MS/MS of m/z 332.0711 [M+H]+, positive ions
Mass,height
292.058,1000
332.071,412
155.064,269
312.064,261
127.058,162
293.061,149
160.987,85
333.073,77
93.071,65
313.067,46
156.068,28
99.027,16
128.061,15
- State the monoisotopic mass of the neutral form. 331.0625
- Formula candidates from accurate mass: C14H18ClNO4S (-2.1 ppm), C13H15F2N3OS2 (+4.1 ppm), C12H17ClF3NO2S (+5.3 ppm), C10H20Cl2N3O3P (+5.7 ppm); 79 CHNOPSFCl formulas within 10 ppm
- What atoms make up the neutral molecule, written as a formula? C13H15F2N3OS2
- Structure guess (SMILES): CC(C)(C)c1nnc(CNC(=O)c2ccsc2C(F)F)s1
- Title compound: N-[(5-tert-butyl-1,3,4-thiadiazol-2-yl)methyl]-2-(difluoromethyl)thiophene-3-carboxamide
- Instrument: Bruker timsTOF Pro 2
- Which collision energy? 20 eV
